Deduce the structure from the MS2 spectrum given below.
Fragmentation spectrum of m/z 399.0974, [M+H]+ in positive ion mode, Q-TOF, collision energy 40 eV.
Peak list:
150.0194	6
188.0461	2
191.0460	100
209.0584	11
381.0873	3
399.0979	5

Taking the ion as [M+H]+, the neutral mass is 399.0974 - 1.0073 = 398.0901 Da.
Accurate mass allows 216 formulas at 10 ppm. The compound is C18H15ClN6O3 (+1.8 ppm, 14 rings plus double bonds).
The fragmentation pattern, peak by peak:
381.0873 C18H14ClN6O2+, loss of water (H2O)
209.0584 C9H10ClN4+, loss of C9H6N2O3
191.0460 C9H7N2O3+, loss of C9H9ClN4
Candidate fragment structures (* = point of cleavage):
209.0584 *Nc1nc(-c2ccccc2Cl)nn1C
191.0460 *C(=O)c1c(C)oc2ncn(C)c(=O)c12
Structure: O=C(Nc1nc(-c2ccccc2Cl)nn1C)c1c(C)oc2ncn(C)c(=O)c12 (C18H15ClN6O3).
